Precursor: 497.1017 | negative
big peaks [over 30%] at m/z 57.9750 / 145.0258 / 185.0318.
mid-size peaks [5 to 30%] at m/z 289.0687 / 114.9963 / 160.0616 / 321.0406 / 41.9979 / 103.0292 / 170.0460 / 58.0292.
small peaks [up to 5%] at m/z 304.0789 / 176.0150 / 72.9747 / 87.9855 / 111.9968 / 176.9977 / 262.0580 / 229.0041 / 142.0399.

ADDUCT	[M-H]-
FORMULA	C23H17F3N6O2S
FRAGMENTS	72.9747 C2HOS-; 58.0292 C2H4NO-; 41.9979 CNO-
SMILES	O=C(CSc1nnc(-c2ccncc2)n1-c1cccc(C(F)(F)F)c1)NC(=O)Nc1ccccc1
INSTRUMENT	Orbitrap ID-X
COLLISION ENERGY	NCE 60
